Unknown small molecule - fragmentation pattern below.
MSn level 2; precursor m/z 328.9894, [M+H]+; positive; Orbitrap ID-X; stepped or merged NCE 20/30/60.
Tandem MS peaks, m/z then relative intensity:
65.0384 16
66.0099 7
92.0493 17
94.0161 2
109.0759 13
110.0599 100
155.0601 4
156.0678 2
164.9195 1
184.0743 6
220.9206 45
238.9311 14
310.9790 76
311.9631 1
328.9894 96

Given [M+H]+, one obtains M = 328.9894 - 1.0073 = 327.9821 Da.
Allowing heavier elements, C10H9IN4O fits at 0.0 ppm (RDBE 8).
Main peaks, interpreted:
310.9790 C10H8IN4+, loss of water (H2O)
220.9206 C4H2IN2O+, loss of C6H8N2
184.0743 C10H8N4+, loss of H2IO
109.0759 C6H9N2+, loss of C4HIN2O
92.0493 C6H6N+, loss of C4H4IN3O
Formula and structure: C10H9IN4O; O=C(NCc1ccccn1)c1[nH]ncc1I
